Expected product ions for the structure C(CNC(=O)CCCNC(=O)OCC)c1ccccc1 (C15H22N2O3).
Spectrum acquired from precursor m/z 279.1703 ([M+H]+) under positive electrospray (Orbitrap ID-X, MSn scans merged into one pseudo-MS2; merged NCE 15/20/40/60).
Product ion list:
• m/z=279.1714 abundance=13 ann=C15H23N2O3+
• m/z=233.1292 abundance=78 ann=C13H17N2O2+
• m/z=190.1229 abundance=73 ann=C12H16NO+
• m/z=189.1390 abundance=10 ann=C12H17N2+
• m/z=158.0814 abundance=7 ann=C7H12NO3+
• m/z=130.0500 abundance=6 ann=C5H8NO3+
• m/z=122.0965 abundance=43 ann=C8H12N+
• m/z=112.0394 abundance=5 ann=C5H6NO2+
• m/z=105.0699 abundance=100 ann=C8H9+
• m/z=103.0543 abundance=13 ann=C8H7+
• m/z=95.0492 abundance=29 ann=C6H7O+
• m/z=86.0600 abundance=40 ann=C4H8NO+
• m/z=79.0543 abundance=20 ann=C6H7+
• m/z=77.0386 abundance=15 ann=C6H5+
• m/z=69.0334 abundance=10 ann=C4H5O+
• m/z=51.0230 abundance=28 ann=C4H3+
